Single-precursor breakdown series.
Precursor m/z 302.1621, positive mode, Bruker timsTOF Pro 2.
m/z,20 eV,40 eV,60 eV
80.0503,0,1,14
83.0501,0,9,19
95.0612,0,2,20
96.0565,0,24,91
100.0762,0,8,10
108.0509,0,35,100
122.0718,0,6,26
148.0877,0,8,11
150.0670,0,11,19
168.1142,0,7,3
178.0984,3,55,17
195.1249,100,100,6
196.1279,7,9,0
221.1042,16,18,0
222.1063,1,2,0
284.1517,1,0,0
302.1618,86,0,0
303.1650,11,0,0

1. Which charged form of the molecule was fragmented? [M+H]+
2. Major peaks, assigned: 221.1042 C10H13N4O2+; 195.1249 C9H15N4O+; 178.0984 C9H12N3O+; 150.0670 C7H8N3O+; 148.0877 C8H10N3+; 122.0718 C6H8N3+; 96.0565 C4H6N3+; 95.0612 C5H7N2+
3. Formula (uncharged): C15H19N5O2
4. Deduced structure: Cc1cc[nH]c1C(=O)NC1CCOCC1Nc1ccncn1
